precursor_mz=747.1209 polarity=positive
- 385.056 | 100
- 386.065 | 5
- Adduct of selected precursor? [2M+Na]+
- Write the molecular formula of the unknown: C13H13F3N4O3S
- Instrument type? Bruker timsTOF Pro 2
- Collision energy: 20 eV
- Collision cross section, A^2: 263.1
